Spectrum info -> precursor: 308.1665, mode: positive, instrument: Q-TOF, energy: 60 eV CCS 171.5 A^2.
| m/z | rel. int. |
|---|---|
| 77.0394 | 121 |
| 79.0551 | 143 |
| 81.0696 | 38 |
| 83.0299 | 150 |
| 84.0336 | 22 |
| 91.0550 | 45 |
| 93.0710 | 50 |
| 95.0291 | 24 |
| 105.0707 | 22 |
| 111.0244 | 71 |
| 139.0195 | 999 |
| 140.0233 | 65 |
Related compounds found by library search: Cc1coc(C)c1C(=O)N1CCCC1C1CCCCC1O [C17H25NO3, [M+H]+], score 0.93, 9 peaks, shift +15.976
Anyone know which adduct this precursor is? [M+H]+
Exact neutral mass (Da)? 307.1584
Possible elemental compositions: C17H22FNO3 (+2.8 ppm), C12H22F5NO2 (+7.0 ppm), C12H20F3N5O (-9.0 ppm), C15H22ClN5 (+9.3 ppm); 21 CHNOPSFCl formulas within 10 ppm
Empirical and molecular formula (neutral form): C17H22FNO3
Which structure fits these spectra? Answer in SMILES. O=C(NC1CCOC2(CCCCC2)C1)c1ccc(O)cc1F
